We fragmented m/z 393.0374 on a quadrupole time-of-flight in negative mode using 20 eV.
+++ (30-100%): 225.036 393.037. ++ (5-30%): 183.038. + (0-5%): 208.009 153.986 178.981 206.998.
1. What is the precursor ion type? [M-H]-
2. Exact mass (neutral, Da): 394.0444
3. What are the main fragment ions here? 183.038 C8H5F2N2O-
4. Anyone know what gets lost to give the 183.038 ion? C9H4ClFN2O
5. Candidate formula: C17H10ClF3N4O2
6. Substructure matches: nitrile; benzene ring; aryl fluoride; aryl chloride
7. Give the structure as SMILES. N#Cc1c(F)ccc(CNc2nnc(-c3cccc(OC(F)F)c3)o2)c1Cl
